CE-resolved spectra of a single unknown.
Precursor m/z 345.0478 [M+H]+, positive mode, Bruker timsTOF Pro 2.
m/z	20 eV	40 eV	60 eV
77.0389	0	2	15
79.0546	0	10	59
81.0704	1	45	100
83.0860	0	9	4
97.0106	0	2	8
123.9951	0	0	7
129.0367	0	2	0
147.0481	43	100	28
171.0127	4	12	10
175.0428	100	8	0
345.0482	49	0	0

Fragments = 171.0127 C7H5ClFN2+; 147.0481 C6H11O2S+; 81.0704 C6H9+; 77.0389 C6H5+
Formula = C14H14ClFN2O3S
Smiles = O=S1(=O)CCCC(Cc2nc(-c3ccc(Cl)cc3F)no2)C1
